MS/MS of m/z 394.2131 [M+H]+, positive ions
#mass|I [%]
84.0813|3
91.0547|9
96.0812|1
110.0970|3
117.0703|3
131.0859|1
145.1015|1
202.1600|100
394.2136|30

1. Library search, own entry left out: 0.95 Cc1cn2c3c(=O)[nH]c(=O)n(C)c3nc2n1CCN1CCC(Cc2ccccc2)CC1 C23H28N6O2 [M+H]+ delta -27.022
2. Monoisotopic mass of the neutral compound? 393.2052
3. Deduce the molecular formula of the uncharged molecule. C23H27N3O3
4. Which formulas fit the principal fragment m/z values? 202.1600 C14H20N+; 91.0547 C7H7+; 84.0813 C5H10N+
5. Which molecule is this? 2-(4-benzylpiperidin-1-yl)-N-(3-oxo-3,4-dihydro-2H-1,4-benzoxazin-8-yl)propanamide
6. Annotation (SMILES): CC(C(=O)Nc1cccc2c1OCC(=O)N2)N1CCC(Cc2ccccc2)CC1
7. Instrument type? Bruker timsTOF Pro 2
8. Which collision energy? 20/40/60 eV combined
9. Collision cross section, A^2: 208.5
